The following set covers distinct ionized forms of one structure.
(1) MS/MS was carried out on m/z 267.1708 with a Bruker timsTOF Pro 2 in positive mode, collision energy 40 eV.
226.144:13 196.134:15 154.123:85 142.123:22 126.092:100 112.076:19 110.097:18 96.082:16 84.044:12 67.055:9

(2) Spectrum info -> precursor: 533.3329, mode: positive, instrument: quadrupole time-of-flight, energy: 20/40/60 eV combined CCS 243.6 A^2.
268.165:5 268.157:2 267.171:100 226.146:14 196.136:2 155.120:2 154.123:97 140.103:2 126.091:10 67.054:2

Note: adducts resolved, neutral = 266.1635 from 267.1708 as [M+H]+; 266.1628 from 533.3329 as [2M+H]+.
1. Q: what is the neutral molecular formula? C14H22N2O3
2. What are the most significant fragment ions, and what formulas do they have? from the [M+H]+ precursor, 154.123 C9H16NO+, 142.123 C8H16NO+, 126.092 C7H12NO+, 112.076 C6H10NO+, 110.097 C7H12N+
3. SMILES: CC(=O)N1CC(C(=O)N2CCCOC3CCCC32)C1
